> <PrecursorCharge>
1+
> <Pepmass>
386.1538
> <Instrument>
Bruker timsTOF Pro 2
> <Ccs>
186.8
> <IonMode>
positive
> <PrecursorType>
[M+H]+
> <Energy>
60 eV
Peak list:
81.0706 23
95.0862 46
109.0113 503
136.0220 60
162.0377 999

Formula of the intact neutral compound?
C20H23N3O3S
Which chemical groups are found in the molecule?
amide; imide; benzene ring; thiazole
What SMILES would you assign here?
CC(c1nc2ccccc2s1)N(C)C(=O)CN1C(=O)CC2(CCCC2)C1=O
